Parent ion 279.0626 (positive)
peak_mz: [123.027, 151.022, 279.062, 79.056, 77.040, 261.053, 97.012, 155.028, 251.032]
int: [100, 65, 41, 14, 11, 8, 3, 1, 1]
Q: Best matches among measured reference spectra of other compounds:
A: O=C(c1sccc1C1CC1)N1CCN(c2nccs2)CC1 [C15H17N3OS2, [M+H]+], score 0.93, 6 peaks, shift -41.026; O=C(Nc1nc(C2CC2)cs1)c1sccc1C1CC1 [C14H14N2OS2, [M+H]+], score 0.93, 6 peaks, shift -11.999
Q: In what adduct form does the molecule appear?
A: [M+H]+
Q: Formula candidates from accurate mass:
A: C5H16ClFN6S2 (+1.0 ppm), C7H11ClF4N4O (-1.5 ppm), C7H13F3N2O4S (+1.8 ppm), C13H14N2OS2 (+2.0 ppm), C7H14ClF3N4S (-9.6 ppm); 56 CHNOPSFCl formulas within 10 ppm
Q: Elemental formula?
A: C13H14N2OS2
Q: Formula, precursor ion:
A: C13H15N2OS2+
Q: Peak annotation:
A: 261.053 C13H13N2S2+, 151.022 C8H7OS+, 123.027 C7H7S+, 97.012 C5H5S+
Q: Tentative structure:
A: Cc1nc(NC(=O)c2sccc2C2CC2)sc1C
Q: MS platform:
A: Bruker timsTOF Pro 2
Q: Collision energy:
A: stepped 20/40/60 eV
Q: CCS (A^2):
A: 161.1
